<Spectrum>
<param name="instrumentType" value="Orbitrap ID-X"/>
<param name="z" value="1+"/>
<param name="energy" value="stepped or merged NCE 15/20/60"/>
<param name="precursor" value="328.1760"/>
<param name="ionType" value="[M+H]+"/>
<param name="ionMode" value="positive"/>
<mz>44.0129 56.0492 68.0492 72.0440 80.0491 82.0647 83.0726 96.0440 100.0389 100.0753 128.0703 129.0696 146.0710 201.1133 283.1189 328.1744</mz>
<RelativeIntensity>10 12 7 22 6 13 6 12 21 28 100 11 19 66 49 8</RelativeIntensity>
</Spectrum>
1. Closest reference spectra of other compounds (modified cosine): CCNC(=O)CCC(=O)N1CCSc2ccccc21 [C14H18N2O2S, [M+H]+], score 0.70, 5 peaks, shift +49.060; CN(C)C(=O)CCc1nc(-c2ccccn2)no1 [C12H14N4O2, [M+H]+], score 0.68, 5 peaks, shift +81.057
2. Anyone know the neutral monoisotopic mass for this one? 327.1695
3. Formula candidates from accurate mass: C12H22ClN9 (+0.2 ppm), C17H21N5O2 (-2.4 ppm), C9H23ClFN9O (-3.3 ppm), C14H30FNO2S2 (-4.5 ppm), C10H26N5O5P (+4.8 ppm); 14 CHNOPSFCl formulas within 5 ppm
4. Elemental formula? C17H21N5O2
5. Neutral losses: C2H7N (dimethylamine or ethylamine) to 283.1189
6. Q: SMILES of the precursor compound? CCNC(=O)CCC(=O)N1CC(n2cc(-c3ccccc3)nn2)C1
